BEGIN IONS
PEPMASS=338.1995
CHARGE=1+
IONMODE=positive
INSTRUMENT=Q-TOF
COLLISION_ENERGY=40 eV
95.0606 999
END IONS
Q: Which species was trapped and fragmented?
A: [M+H]+
Q: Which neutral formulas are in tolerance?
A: C16H24FN5O2 (+2.4 ppm), C15H29ClFN3O2 (-3.0 ppm), C16H32FNOS2 (+3.8 ppm), C16H33ClNO2P (-4.5 ppm); 25 CHNOPSFCl formulas within 10 ppm
Q: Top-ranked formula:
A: C16H24FN5O2
Q: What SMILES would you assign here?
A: c1c(CN2CC(F)CC2CNC(=O)C2(C(=O)NC)CC2)cnn1C
